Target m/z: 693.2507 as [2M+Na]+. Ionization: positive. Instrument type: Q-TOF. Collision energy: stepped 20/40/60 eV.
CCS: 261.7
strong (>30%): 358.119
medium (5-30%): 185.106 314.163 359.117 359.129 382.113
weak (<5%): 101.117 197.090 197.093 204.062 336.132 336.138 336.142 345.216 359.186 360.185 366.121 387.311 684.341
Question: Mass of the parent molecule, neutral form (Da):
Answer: 335.1304
Question: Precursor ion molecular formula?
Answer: C32H42N6NaO6S2+
Question: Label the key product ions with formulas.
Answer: 197.093 C9H13N2O3+
Question: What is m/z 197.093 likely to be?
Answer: C9H13N2O3+
Question: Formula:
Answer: C16H21N3O3S
Question: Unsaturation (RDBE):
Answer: 8
Question: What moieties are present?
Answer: ester; methoxy; urea; thiazole
Question: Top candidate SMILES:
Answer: COC(=O)C1=C(C)N(C)C(=O)N(C)C1c1cnc(C2CCC2)s1
